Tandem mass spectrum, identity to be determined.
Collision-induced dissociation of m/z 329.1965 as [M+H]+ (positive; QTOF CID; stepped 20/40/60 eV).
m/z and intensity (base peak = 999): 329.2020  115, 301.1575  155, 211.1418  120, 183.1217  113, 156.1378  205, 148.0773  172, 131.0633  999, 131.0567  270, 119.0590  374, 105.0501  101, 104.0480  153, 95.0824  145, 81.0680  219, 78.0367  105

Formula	C18H24N4O2
Name	3-cyclobutyl-3-(methoxymethyl)-N-({pyrazolo[1,5-a]pyridin-3-yl}methyl)azetidine-1-carboxamide
Smiles	COCC1(C2CCC2)CN(C(=O)NCc2cnn3ccccc23)C1
